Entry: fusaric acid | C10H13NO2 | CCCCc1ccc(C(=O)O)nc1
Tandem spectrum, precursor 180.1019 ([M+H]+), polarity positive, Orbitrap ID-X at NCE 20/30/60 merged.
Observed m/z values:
large (above 30% of base peak): [65.0384,92.0494,152.1070,180.1022]
medium (5-30%): [79.0541,91.0541]
small (below 5%): [55.0541,106.0651,115.0542,117.0699,118.0651,119.0730]
